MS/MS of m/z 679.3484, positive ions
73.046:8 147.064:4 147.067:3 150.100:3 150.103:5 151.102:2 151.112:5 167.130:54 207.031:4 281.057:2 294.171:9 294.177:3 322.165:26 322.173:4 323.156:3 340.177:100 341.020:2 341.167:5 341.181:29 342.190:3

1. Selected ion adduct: [2M+H]+
2. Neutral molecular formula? C18H21N5O2
3. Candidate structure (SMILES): c1cccc2c1NC(=O)CC2C(=O)NCc1nnc2n1CCCCC2
4. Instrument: Bruker timsTOF Pro 2
5. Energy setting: 60 eV
6. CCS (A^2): 242.4
